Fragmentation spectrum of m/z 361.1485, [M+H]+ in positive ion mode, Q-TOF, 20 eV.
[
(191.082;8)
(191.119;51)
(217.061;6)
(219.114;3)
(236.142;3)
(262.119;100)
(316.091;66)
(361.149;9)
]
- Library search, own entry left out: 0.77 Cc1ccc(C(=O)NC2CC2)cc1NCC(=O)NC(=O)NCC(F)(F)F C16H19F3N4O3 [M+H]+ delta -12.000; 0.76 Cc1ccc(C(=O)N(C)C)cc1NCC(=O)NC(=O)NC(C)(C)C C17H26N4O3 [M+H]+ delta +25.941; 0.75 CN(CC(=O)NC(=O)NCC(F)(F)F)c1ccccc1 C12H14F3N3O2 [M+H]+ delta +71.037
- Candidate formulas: C15H19F3N4O3 (+0.8 ppm), C17H20N4O5 (-6.0 ppm), C16H28Cl2F2O2 (-6.2 ppm), C18H24N4S2 (-8.4 ppm), C11H24N2O11 (+8.9 ppm); 85 CHNOPSFCl formulas within 10 ppm
- What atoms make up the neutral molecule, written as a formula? C15H19F3N4O3
- Note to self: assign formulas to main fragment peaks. 316.091 C13H13F3N3O3+; 262.119 C13H16N3O3+; 217.061 C11H9N2O3+
- Double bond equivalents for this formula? 7
- Best-matching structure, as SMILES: CCNC(=O)c1ccc(C)c(NCC(=O)NC(=O)NCC(F)(F)F)c1
